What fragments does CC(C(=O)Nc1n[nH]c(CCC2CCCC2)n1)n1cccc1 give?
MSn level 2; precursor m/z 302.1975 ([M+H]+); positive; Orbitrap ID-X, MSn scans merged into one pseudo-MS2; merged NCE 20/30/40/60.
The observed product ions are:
• x = 41.0386 | y = 8 | ann = C3H5+
• x = 51.0229 | y = 8 | ann = C4H3+
• x = 53.0385 | y = 8 | ann = C4H5+
• x = 94.0649 | y = 71 | ann = C6H8N+
• x = 98.0586 | y = 38 | ann = C3H6N4+
• x = 111.0664 | y = 7 | ann = C4H7N4+
• x = 124.0743 | y = 24 | ann = C5H8N4+
• x = 137.0821 | y = 7 | ann = C6H9N4+
• x = 165.1020 | y = 9
• x = 181.1447 | y = 86 | ann = C9H17N4+
• x = 206.1176 | y = 10
• x = 207.1242 | y = 9 | ann = C10H15N4O+
• x = 207.1604 | y = 100 | ann = C11H19N4+
• x = 302.1979 | y = 40 | ann = C16H24N5O+
